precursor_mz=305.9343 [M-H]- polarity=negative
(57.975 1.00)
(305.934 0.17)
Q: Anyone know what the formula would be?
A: C11H6BrN3OS
Q: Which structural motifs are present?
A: nitrile; benzene ring; pyrimidine; aryl bromide
Q: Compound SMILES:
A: N#Cc1c(-c2ccc(Br)cc2)[nH]c(=S)[nH]c1=O
Q: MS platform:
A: Orbitrap ID-X
Q: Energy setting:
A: NCE 30%
